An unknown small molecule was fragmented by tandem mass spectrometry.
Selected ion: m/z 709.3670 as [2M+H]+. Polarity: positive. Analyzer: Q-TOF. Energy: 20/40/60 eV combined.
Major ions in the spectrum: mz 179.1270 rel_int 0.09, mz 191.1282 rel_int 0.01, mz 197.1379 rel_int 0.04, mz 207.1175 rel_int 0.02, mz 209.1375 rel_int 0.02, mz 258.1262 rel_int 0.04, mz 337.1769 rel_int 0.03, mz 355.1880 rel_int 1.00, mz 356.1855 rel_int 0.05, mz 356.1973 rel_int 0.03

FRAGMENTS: 355.1880 C18H23N6O2+, 197.1379 C9H17N4O+
FORMULA: C18H22N6O2
NAME: 1-{3-hydroxy-3-[(4-methyl-4H-1,2,4-triazol-3-yl)methyl]piperidin-1-yl}-2-(1H-indazol-1-yl)ethan-1-one
SMILES: Cn1cnnc1CC1(O)CCCN(C(=O)Cn2ncc3ccccc32)C1
